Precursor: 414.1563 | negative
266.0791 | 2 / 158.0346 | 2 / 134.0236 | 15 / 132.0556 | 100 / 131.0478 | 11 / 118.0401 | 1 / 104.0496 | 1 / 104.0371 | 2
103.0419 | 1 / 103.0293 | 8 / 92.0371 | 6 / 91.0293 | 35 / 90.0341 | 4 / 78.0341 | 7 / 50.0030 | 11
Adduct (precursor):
[M-H]-
Neutral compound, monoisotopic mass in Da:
415.1644
Give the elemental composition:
C23H21N5O3
Translate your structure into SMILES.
CCOc1ccc(NC(=O)Cc2nnc3ccc(C(=O)Nc4ccccc4)cn23)cc1
So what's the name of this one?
3-{[(4-ETHOXYPHENYL)CARBAMOYL]METHYL}-N-PHENYL-[1,2,4]TRIAZOLO[4,3-A]PYRIDINE-6-CARBOXAMIDE
Instrument:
Orbitrap ID-X
Energy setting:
60% (normalized)
